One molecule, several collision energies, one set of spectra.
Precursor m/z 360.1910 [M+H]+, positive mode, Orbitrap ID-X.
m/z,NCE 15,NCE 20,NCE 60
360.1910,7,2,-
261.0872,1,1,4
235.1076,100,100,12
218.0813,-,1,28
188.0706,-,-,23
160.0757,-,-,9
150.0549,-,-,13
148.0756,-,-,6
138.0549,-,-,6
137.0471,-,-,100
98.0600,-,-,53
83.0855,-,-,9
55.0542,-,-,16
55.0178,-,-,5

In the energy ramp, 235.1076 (C12H15N2O3+) starts as the base peak and 137.0471 (C7H7NO2+) ends as it.
{"formula": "C19H25N3O4", "smiles": "O=C(NCC1CC(=O)N(c2ccc3c(c2)OCO3)C1)NC1CCCCC1"}
